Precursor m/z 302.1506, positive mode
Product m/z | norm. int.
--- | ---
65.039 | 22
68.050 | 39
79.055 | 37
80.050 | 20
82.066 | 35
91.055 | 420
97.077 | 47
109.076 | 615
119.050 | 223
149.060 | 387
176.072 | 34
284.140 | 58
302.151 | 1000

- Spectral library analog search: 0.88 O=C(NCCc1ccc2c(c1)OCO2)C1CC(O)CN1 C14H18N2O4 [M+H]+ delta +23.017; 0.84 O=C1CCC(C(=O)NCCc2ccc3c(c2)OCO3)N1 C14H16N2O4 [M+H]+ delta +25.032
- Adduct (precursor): [M+H]+
- What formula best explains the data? C16H19N3O3
- Structurally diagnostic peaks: 91.055 = benzyl/tropylium
- Groups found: amide, benzene ring, pyrazole
- Which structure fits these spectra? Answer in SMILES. Cc1cc(C)n(CC(=O)NCCc2ccc3c(c2)OCO3)n1
- Structure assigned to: N-[2-(1,3-dioxaindan-5-yl)ethyl]-2-(3,5-dimethyl-1H-pyrazol-1-yl)acetamide
- Instrument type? Bruker timsTOF Pro 2
- Energy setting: 20/40/60 eV combined
- CCS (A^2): 168.8
